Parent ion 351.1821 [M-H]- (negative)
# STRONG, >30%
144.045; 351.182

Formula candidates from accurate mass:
C20H32OS2 (-0.2 ppm), C20H24N4O2 (-1.6 ppm), C11H26FN8O2P (-1.9 ppm), C15H24F4N4O (+2.1 ppm), C14H29ClN4O4 (+4.7 ppm); 21 CHNOPSFCl formulas within 5 ppm
Proposed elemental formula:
C20H24N4O2
Looking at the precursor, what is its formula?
C20H23N4O2-
Identify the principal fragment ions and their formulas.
144.045 C9H6NO-
Give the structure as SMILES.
C1CCC(c2ccnn2C)N(C(=O)Cc2c[nH]c3ccc(OC)cc23)C1
Instrument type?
Orbitrap ID-X, MSn scans merged into one pseudo-MS2
Which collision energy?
stepped or merged NCE 20/40/45/60
